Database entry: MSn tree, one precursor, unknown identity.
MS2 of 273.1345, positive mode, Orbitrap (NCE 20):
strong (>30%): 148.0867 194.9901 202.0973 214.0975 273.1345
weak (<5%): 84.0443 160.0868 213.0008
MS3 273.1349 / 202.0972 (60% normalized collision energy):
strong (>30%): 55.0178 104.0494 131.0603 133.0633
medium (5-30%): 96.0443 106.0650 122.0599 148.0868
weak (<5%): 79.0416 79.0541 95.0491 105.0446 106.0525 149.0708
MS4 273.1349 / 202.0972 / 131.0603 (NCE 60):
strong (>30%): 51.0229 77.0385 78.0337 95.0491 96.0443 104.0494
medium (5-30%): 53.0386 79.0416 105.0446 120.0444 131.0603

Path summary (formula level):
C14H17N4O2+, minus C3H5NO gives C11H12N3O+
adduct: [M+H]+
formula: C14H16N4O2
smiles: CCc1cccnc1-c1noc(C2CN(C(C)=O)C2)n1
name: 1-{3-[3-(3-ethylpyridin-2-yl)-1,2,4-oxadiazol-5-yl]azetidin-1-yl}ethan-1-one
